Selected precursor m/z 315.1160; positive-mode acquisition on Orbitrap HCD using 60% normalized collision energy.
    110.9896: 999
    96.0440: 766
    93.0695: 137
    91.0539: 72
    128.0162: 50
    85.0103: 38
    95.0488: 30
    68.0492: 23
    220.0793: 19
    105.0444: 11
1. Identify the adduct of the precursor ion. [M+H]+
2. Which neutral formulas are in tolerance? C17H18N2O2S (-0.6 ppm), C14H22ClF3S (+1.4 ppm), C10H15FN8OS (+4.4 ppm); 26 CHNOPSFCl formulas within 5 ppm
3. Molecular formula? C17H18N2O2S
4. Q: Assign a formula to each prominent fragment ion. 128.0162 C5H6NOS+; 110.9896 C5H3OS+; 96.0440 C5H6NO+; 93.0695 C7H9+; 91.0539 C7H7+
5. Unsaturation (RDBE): 10
6. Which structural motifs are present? amide; pyridine; piperidine; pyrrolidine; thiophene
7. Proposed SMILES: O=C(c1ccsc1)N1C2CCC1CC(Oc1cccnc1)C2
